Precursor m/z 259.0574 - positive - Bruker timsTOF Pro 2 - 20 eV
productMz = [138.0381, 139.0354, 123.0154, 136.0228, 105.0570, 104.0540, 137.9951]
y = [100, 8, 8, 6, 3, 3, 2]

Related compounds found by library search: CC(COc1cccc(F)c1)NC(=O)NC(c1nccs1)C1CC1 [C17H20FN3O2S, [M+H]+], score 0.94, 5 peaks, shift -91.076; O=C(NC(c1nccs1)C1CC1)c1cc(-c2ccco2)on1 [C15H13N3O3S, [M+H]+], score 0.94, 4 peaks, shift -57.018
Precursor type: [M+H-CH3OH]+
Monoisotopic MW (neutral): 290.0759
Candidate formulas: C11H18N2O3S2 (+1.6 ppm), C11H13ClF2N4O (+6.0 ppm), C11H18F4S2 (-7.8 ppm); 53 CHNOPSFCl formulas within 10 ppm
Give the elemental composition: C11H18N2O3S2
2D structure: O=S(=O)(CC(C)OC)NC(c1nccs1)C1CC1
What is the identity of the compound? N-[cyclopropyl(1,3-thiazol-2-yl)methyl]-2-methoxypropane-1-sulfonamide
